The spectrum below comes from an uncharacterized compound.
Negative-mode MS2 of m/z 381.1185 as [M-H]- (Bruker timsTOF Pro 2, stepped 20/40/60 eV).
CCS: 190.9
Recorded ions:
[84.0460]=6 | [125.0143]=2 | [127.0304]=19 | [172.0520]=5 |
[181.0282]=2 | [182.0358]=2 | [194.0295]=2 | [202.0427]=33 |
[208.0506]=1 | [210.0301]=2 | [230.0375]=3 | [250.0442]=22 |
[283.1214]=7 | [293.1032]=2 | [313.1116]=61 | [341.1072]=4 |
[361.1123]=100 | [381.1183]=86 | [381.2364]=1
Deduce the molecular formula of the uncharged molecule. C17H17F3N4O3. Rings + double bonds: 10. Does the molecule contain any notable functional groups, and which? amide, lactam, benzene ring, imidazole, trifluoromethyl. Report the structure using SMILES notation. O=C(c1ccc2[nH]c(=O)n(CC(F)(F)F)c2c1)N1CC(N2CCCC2=O)C1.
